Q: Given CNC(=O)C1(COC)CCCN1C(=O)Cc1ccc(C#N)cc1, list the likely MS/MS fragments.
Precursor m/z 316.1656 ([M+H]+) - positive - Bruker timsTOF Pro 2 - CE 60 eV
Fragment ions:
m/z        Abund
80.050     81
82.066     754
84.082     41
85.065     114
86.061     78
89.039     308
90.034     29
100.077    31
110.060    54
114.092    960
116.050    999
155.061    28
197.108    22
CCS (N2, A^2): 177.0
